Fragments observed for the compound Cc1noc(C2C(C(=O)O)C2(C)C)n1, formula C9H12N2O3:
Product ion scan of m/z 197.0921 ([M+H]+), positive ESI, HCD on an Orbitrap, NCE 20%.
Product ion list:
57.0447=2 [C2H5N2+]
67.0542=7 [C5H7+]
83.0240=46 [C3H3N2O+]
94.0651=4
95.0491=22 [C6H7O+]
107.0000=4
110.0601=3
120.0444=2 [C7H6NO+]
123.0441=7
138.0550=3
141.0547=4
151.0867=34 [C8H11N2O+]
179.0816=100 [C9H11N2O2+]
197.0922=11 [C9H13N2O3+]
